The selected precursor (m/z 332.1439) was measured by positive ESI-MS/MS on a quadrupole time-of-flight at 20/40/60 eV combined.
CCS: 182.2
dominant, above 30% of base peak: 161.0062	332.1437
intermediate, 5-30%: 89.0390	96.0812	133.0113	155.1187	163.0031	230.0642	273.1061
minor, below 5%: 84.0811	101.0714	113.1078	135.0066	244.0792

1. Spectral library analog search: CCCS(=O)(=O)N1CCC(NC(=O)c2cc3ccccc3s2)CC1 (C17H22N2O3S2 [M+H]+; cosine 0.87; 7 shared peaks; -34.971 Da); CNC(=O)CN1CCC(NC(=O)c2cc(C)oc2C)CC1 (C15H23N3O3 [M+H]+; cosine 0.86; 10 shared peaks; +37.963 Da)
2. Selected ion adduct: [M+H]+
3. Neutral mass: 331.1354
4. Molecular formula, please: C17H21N3O2S
5. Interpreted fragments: 273.1061 C15H17N2OS+; 161.0062 C9H5OS+; 133.0113 C8H5S+
6. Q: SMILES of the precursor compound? CNC(=O)CN1CCC(NC(=O)c2csc3ccccc23)CC1
